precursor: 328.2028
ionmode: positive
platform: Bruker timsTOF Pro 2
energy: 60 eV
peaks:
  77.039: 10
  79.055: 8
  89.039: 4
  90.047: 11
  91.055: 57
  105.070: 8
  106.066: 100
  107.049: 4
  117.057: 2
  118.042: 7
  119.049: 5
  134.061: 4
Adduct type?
[M+H]+
Formula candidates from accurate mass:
C17H30NO3P (-2.5 ppm), C19H25N3O2 (+2.6 ppm), C14H25F4N3O (+6.6 ppm), C16H26F5N (-9.2 ppm), C12H30N3O5P (+9.8 ppm); 28 CHNOPSFCl formulas within 10 ppm
Which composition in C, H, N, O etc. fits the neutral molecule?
C19H25N3O2
What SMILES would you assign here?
c1(C(=O)NC2COCC2(C)C)ccc(Cn2nc(C)cc2C)cc1
